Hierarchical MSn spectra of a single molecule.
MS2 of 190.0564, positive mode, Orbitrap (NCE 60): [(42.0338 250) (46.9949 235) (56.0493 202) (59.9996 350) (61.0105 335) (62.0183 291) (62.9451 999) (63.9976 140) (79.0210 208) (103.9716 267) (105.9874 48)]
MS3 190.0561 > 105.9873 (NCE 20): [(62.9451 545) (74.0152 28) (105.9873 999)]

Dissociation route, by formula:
C6H13N3PS+ -(C4H8N2)-> C2H5NPS+
Which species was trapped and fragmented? [M+H]+
Elemental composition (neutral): C6H12N3PS
What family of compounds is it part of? Organic acids and derivatives / Organic thiophosphoric acids and derivatives
Putative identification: thiotepa
SMILES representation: C1CN1P(=S)(N1CC1)N1CC1
